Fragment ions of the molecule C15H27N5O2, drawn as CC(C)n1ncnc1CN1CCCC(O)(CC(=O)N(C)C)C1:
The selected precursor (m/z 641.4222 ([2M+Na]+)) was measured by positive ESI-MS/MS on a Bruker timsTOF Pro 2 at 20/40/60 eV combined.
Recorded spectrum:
[181.135, 2]
[199.145, 2]
[245.138, 17]
[332.207, 100]
Collision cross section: 252.7
